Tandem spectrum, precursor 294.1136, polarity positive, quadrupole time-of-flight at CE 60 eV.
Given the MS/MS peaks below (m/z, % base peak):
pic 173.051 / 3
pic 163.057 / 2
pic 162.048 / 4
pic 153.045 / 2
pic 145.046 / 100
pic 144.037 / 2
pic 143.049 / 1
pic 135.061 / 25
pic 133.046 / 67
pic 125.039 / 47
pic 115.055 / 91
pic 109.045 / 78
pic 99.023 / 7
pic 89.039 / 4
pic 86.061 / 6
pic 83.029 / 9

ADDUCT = [M+H]+
CANDIDATE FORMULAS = C15H16FNO4 (0.0 ppm), C10H19F4NO2S (-3.2 ppm), C12H17F2NO5 (-3.9 ppm); 31 CHNOPSFCl formulas within 10 ppm
FORMULA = C15H16FNO4
FRAGMENTS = 162.048 C10H7FO+, 145.046 C10H6F+, 135.061 C9H8F+, 133.046 C9H6F+, 109.045 C7H6F+, 99.023 C8H3+, 89.039 C7H5+, 86.061 C4H8NO+
NAME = 4-[2-(3-fluorophenyl)cyclopropanecarbonyl]morpholine-2-carboxylic acid
SMILES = O=C(O)C1CN(C(=O)C2CC2c2cccc(F)c2)CCO1
